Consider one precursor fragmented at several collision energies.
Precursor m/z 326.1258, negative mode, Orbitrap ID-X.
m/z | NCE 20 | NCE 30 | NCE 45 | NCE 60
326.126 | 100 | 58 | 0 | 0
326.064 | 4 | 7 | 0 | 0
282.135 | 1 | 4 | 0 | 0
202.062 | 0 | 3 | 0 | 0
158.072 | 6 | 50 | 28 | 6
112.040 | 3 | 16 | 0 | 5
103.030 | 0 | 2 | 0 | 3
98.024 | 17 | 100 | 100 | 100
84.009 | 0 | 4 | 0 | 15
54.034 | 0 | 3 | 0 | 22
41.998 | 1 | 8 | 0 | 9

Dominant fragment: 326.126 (C16H16N5O3-) at low energy, 98.024 (C4H4NO2-) at high energy.
Determine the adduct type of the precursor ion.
[M-H]-
Note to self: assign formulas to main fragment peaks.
158.072 C9H8N3-, 112.040 C5H6NO2-, 98.024 C4H4NO2-, 84.009 C3H2NO2-, 54.034 C3H4N-
Based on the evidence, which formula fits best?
C16H17N5O3
Structure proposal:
Cn1nc(-c2cccnc2)cc1CNC(=O)CN1C(=O)CCC1=O
